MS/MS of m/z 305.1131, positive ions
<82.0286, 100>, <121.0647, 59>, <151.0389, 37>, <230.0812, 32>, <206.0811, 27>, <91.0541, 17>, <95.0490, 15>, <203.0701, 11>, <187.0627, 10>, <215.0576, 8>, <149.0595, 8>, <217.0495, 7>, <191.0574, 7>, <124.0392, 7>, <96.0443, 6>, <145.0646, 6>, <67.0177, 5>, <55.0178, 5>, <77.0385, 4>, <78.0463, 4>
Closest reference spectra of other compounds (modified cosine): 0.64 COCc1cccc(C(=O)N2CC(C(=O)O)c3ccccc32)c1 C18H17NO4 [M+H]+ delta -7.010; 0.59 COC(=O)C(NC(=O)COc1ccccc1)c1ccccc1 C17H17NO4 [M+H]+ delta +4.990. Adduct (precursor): [M+H]+. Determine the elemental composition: C15H16N2O5. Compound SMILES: c1cc(OC)cc(Oc2cc(=O)n(C)c(=O)n2C)c1C(C)=O. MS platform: Orbitrap ID-X. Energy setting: NCE 60%.
